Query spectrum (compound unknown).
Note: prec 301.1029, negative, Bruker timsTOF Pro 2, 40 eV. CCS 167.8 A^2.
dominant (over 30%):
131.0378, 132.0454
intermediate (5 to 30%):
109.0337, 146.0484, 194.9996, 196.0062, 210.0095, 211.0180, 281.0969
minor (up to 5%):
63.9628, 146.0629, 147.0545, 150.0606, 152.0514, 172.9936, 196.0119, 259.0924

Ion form [M-H]-; neutral M computed as 301.1029 + 1.0073 = 302.1102.
For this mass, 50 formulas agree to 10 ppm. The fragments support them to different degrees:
C13H19FN2O3S +0.4 ppm, 100%
C13H17ClF2N4 -2.7 ppm, 86%
C7H20FN6O2PS +3.9 ppm, 92%
C13H16F2N2O4 +7.8 ppm, 93%
C13H16F2N2O4 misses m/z 63.9628; C13H19FN2O3S gets it as O2S-.
Chosen: C13H19FN2O3S. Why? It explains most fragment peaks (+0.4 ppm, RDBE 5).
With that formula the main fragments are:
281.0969 C13H17N2O3S-, loss of hydrogen fluoride (FH)
211.0180 C8H7N2O3S-, loss of C5H11F
210.0095 C8H6N2O3S-, loss of C5H12F
196.0062 C8H6NO3S-, loss of C5H12FN
194.9996 C8H5NO3S-, loss of C5H13FN
150.0606 C5H12NO2S-, loss of C8H6FNO
132.0454 C8H6NO-, loss of C5H12FNO2S
131.0378 C8H5NO-, loss of C5H13FNO2S
63.9628 O2S-, loss of C13H18FN2O
Candidate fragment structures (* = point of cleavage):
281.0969 *c1ccc(S(=O)(=O)NC(C)(C)CC)cc1NC(C)=O
211.0180 *NS(=O)(=O)c1ccc(*)c(NC(C)=O)c1
210.0095 *NS(=O)(=O)c1ccc(*)c(NC(C)=O)c1
196.0062 *c1ccc(S(*)(=O)=O)cc1NC(C)=O
Confirmed: CCC(C)(C)NS(=O)(=O)c1ccc(F)c(NC(C)=O)c1 (C13H19FN2O3S).
